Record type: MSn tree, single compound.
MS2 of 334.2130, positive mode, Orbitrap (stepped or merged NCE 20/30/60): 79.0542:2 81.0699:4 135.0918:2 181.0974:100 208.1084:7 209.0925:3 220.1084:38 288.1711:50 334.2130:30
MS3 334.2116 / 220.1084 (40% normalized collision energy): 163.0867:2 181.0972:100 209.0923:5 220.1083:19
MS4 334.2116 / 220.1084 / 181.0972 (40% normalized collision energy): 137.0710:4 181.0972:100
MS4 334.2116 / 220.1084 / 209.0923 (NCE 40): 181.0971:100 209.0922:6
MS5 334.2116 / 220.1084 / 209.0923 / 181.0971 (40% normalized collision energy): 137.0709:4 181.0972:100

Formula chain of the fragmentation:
C18H28N3O3+, minus C7H14O gives C11H14N3O2+, minus C2HN gives C9H13N2O2+
{"adduct": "[M+H]+", "formula": "C18H27N3O3", "smiles": "CCOC1(C)CCN(C(=O)c2cc(N3CCOCC3)ccn2)CC1"}
